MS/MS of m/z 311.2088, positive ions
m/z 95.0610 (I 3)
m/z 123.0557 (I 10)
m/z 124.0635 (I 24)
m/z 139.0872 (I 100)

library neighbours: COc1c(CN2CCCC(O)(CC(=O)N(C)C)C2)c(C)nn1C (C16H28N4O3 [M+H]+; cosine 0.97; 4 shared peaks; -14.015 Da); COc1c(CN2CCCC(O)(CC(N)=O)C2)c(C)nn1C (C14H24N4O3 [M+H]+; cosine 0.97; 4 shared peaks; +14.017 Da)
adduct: [M+H]+
candidate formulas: C13H31N2O4P (-2.0 ppm), C15H26N4O3 (+3.3 ppm), C9H27N8O2P (+6.7 ppm), C14H30O7 (+7.6 ppm); 14 CHNOPSFCl formulas within 10 ppm
formula: C15H26N4O3
precursor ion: C15H27N4O3+
fragments: 139.0872 C7H11N2O+; 124.0635 C6H8N2O+; 123.0557 C6H7N2O+
smiles: c1(CN2CCCC(O)(CC(=O)NC)C2)c(C)nn(C)c1OC
instrument: Bruker timsTOF Pro 2
collision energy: 40 eV
ccs: 172.5
